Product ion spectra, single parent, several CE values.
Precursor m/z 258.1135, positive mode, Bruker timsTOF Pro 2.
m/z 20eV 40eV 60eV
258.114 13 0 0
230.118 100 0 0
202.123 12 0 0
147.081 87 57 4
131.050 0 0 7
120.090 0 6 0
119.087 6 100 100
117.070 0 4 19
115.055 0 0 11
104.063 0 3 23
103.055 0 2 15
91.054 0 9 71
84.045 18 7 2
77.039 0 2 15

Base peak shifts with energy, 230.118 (C14H16NO2+) first, then 119.087 (C9H11+) at the top of the ramp.
1. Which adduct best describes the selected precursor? [M+H-NH3]+
2. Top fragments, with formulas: 230.118 C14H16NO2+; 202.123 C13H16NO+; 147.081 C10H11O+; 119.087 C9H11+; 117.070 C9H9+; 115.055 C9H7+; 104.063 C8H8+; 103.055 C8H7+
3. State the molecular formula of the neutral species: C15H18N2O3
4. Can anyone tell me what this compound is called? N-(1-carbamoylcyclopropyl)-5,6-dimethyl-2,3-dihydro-1-benzofuran-3-carboxamide
5. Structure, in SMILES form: Cc1cc2c(cc1C)C(C(=O)NC1(C(N)=O)CC1)CO2
